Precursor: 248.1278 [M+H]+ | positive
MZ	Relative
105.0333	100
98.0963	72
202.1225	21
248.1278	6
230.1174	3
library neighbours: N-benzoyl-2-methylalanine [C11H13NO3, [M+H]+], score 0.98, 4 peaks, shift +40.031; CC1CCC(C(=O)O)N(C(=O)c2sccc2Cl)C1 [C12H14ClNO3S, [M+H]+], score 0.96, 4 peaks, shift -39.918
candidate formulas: C14H17NO3 (-1.3 ppm), C9H18ClN5O (+2.2 ppm), C8H18N5O2P (+2.9 ppm), C9H17F4NO2 (+4.0 ppm), C7H17N7OS (-4.1 ppm); 7 CHNOPSFCl formulas within 5 ppm
formula: C14H17NO3
fragments: 230.1174 C14H16NO2+; 202.1225 C13H16NO+; 105.0333 C7H5O+; 98.0963 C6H12N+
neutral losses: H2O (water) to 230.1174, CH2O2 (formic acid (or H2O + CO)) to 202.1225
groups: carboxylic acid; amide; benzene ring; piperidine
smiles: CC1(C(=O)O)CCCCN1C(=O)c1ccccc1
instrument: Orbitrap ID-X
collision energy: 20% (normalized)
